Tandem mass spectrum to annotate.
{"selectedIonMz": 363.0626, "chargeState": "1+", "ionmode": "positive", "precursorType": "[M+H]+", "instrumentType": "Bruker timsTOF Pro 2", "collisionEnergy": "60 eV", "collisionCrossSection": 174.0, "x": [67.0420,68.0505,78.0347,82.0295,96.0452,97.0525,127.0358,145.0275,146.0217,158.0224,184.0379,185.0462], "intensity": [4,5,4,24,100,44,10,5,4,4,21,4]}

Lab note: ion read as [M+H]+, so M = 363.0626 - 1.0073 = 362.0553 Da.
Of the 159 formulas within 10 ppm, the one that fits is C14H13F3N2O4S (+1.4 ppm, RDBE 8).
Consistent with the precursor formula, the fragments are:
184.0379 C9H5F3N+, loss of C5H9NO4S
146.0217 C6H3F3N+, loss of C8H11NO4S
97.0525 C5H7NO+, loss of C9H7F3NO3S
68.0505 C4H6N+, loss of C10H8F3NO4S
67.0420 C4H5N+, loss of C10H9F3NO4S
Each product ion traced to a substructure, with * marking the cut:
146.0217 *Nc1ccc(F)c(F)c1F
97.0525 *Cc1cc(C)on1
Result: 2-[(5-methyl-1,2-oxazol-3-yl)methanesulfonyl]-N-(2,3,4-trifluorophenyl)propanamide | C14H13F3N2O4S | Cc1cc(CS(=O)(=O)C(C)C(=O)Nc2ccc(F)c(F)c2F)no1
